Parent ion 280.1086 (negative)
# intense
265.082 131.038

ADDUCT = [M-H]-
CANDIDATE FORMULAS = C13H19ClF3N (+0.2 ppm), C16H15N3O2 (-2.0 ppm), C11H15F4N3O (+2.7 ppm), C9H20FN5S2 (+5.2 ppm), C14H20NO3P (-7.8 ppm); 21 CHNOPSFCl formulas within 10 ppm
FORMULA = C16H15N3O2
FRAGMENTS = 131.038 C8H5NO-
NAME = 6-methoxy-N-[(pyridin-3-yl)methyl]-1H-indole-2-carboxamide
SMILES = COc1ccc2cc(C(=O)NCc3cccnc3)[nH]c2c1
INSTRUMENT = Bruker timsTOF Pro 2
COLLISION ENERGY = 40 eV
CCS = 180.9
